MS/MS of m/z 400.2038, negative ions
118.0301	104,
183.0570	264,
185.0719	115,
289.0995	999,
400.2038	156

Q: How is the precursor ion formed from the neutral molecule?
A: [M-H]-
Q: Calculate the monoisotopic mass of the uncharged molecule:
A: 401.2103
Q: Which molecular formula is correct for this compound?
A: C25H27N3O2
Q: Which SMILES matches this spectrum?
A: Cc1nc2ccccc2cc1C(=O)NC1CC2(CCN(C)CC2)Oc2ccccc21
Q: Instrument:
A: Orbitrap ID-X
Q: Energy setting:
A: NCE 30%
